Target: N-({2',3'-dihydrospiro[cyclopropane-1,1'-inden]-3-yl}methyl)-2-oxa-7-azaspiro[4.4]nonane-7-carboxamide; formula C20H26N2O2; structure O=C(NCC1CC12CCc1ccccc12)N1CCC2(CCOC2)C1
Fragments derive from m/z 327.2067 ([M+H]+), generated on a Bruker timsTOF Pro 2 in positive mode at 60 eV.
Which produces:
+++ >30%	77.0385 [C6H5+], 79.0542 [C6H7+], 81.0703 [C6H9+], 91.0543 [C7H7+], 115.0546 [C9H7+], 128.0619 [C10H8+], 129.0701 [C10H9+]
++ 5-30%	93.0700 [C7H9+], 126.0553 [C6H8NO2+], 127.0552 [C10H7+], 128.1073 [C7H14NO+], 142.0785 [C11H10+]
CCS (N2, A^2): 174.2
